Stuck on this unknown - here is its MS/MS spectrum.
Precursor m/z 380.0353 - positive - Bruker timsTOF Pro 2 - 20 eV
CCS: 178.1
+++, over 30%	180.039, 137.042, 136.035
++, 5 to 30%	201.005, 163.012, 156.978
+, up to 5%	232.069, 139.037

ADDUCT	[M+H]+
NEUTRAL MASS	379.0272
PRECURSOR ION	C13H13F3N3O3S2+
FRAGMENTS	180.039 C5H5F3N3O+, 163.012 C5H2F3N2O+, 137.042 C8H9S+
FORMULA	C13H12F3N3O3S2
SMILES	n1[nH]c(C(=O)NC2CC(C)S(=O)(=O)c3sccc32)cc1C(F)(F)F
